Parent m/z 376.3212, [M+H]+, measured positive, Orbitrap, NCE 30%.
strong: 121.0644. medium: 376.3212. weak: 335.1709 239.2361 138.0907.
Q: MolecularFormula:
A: C24H41NO2
Q: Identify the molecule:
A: N-(3-Methoxybenzyl)palmitamide
Q: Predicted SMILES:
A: CCCCCCCCCCCCCCCC(=O)NCc1cccc(OC)c1
